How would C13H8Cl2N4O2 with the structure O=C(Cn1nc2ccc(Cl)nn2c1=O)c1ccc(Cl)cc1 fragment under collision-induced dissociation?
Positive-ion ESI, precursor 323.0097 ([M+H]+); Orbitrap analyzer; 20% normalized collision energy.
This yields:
large (>30%): m/z 183.007 323.009
medium (5-30%): m/z 138.994 153.010 155.996 166.005 171.007 194.000 252.009
small (<5%): m/z 168.021
